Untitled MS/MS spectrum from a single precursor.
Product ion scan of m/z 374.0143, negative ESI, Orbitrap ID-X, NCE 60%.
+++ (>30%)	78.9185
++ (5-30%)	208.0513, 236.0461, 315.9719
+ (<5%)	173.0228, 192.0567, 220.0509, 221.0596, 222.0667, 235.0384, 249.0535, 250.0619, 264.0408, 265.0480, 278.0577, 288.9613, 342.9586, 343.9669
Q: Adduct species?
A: [M-H]-
Q: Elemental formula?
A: C16H14BrN3O3
Q: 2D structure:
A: COc1cc2ncnc(Nc3ccc(O)c(Br)c3)c2cc1OC
Q: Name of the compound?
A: WHI-P154
